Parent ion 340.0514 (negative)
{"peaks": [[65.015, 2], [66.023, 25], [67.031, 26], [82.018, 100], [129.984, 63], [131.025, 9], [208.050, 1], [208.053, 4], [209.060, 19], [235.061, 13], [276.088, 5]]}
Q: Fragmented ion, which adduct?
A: [M-H]-
Q: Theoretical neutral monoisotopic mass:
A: 341.0583
Q: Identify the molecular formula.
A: C15H11N5O3S
Q: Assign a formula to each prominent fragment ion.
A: 208.053 C12H6N3O-; 131.025 C7H3N2O-; 67.031 C3H3N2-; 66.023 C3H2N2-
Q: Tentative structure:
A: O=S(=O)(Nc1ccc2nc(-c3ccccn3)oc2c1)c1c[nH]cn1
Q: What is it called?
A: N-[2-(pyridin-2-yl)-1,3-benzoxazol-6-yl]-1H-imidazole-4-sulfonamide
Q: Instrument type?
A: Bruker timsTOF Pro 2
Q: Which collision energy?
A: 40 eV
Q: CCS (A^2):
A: 181.0
